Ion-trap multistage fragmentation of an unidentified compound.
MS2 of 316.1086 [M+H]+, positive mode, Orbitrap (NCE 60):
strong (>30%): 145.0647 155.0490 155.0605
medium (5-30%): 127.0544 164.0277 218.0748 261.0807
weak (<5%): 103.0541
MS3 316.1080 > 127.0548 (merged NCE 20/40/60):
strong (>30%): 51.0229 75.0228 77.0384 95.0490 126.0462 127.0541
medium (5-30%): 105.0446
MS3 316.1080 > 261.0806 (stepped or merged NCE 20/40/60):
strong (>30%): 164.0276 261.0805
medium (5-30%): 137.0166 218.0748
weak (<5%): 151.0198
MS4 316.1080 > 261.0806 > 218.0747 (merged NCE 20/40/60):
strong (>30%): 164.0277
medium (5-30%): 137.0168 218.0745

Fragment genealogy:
C19H14N3O2+ -(C9H7N3O2)-> C10H7+
Predicted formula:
C19H13N3O2
Can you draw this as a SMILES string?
O=C(Nc1nnc(-c2ccccc2)o1)c1ccc2ccccc2c1
